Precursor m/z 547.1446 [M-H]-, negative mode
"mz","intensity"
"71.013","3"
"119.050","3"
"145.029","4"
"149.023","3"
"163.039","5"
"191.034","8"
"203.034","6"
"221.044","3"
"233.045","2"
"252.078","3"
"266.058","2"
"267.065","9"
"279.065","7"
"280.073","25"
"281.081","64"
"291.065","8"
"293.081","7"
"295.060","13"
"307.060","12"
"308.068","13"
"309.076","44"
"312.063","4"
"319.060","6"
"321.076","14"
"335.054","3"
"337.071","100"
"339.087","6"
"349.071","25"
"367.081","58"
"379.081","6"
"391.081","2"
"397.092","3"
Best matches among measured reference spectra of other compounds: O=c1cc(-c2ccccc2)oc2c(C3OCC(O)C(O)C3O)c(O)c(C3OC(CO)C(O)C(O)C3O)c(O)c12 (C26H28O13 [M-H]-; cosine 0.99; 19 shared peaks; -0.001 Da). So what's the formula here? C26H28O13. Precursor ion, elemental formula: C26H27O13-. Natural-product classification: Shikimates and Phenylpropanoids > Flavonoids > Flavones. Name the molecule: Chrysin 6-C-arabinoside 8-C-glucoside. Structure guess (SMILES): C1(c2c(O)c(C3OCC(O)C(O)C3O)c(O)c3c(=O)cc(-c4ccccc4)oc23)OC(CO)C(O)C(O)C1O. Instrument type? Orbitrap ID-X. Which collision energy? 60% (normalized).
